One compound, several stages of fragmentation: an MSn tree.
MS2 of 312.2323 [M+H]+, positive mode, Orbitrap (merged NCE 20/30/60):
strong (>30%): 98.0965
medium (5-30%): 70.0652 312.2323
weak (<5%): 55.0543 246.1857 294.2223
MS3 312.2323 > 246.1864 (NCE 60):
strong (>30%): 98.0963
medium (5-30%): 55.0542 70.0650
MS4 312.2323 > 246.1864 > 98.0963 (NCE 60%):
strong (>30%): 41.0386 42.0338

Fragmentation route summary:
C21H30NO+ -(C5H6)-> C16H24NO+ -(C10H12O)-> C6H12N+
FORMULA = C21H29NO
SMILES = OC(CCN1CCCCC1)(c1ccccc1)C1CC2C=CC1C2
NAME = biperiden
